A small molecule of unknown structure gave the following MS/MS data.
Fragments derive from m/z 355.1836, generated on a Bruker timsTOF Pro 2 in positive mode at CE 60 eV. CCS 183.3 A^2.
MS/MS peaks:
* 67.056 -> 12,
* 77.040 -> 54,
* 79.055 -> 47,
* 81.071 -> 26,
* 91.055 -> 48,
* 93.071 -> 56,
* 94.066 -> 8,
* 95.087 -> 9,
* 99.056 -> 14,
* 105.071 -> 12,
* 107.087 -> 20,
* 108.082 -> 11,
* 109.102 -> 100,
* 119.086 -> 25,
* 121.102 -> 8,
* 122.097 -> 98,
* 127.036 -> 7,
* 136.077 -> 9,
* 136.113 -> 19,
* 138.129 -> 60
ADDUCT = [M+H]+
FORMULA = C18H24F2N2O3
GROUPS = alcohol, urea, benzene ring, piperidine, aryl fluoride
SMILES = O=C(NCCOc1ccc(F)cc1F)N1CCC2(O)CCCCC2C1
